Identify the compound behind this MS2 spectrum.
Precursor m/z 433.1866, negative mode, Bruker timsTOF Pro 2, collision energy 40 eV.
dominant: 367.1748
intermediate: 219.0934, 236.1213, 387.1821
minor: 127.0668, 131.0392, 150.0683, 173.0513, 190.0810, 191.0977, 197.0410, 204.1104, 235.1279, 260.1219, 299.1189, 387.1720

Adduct [M+HCOO]- -> M = 433.1866 - 44.9982 = 388.1884 Da
Q: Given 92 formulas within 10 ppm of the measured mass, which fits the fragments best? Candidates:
C16H21FN10O 0.0 ppm, 100%
C18H24F4N4O -0.6 ppm, 98%
C13H22F2N10O2 -2.9 ppm, 99%
C11H21F5N10 +3.4 ppm, 100%
NOTE: C18H24F4N4O and C11H21F5N10 tie on coverage -> reporting C18H24F4N4O (-0.6 ppm, RDBE 7)
Which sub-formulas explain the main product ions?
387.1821 C18H23F4N4O-, loss of formic acid from the adduct (CH2O2)
367.1748 C18H22F3N4O-, loss of CH3FO2
219.0934 C12H12FN2O-, loss of C7H13F3N2O2
191.0977 C11H12FN2-, loss of C8H13F3N2O3
173.0513 C10H6FN2-, loss of C9H19F3N2O3
127.0668 C6H8FN2-, loss of C13H17F3N2O3
Record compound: 3-{[1-(4-fluorophenyl)pyrrolidin-3-yl]methyl}-1-[1-(2,2,2-trifluoroethyl)pyrrolidin-3-yl]urea [C18H24F4N4O] O=C(NCC1CCN(c2ccc(F)cc2)C1)NC1CCN(CC(F)(F)F)C1
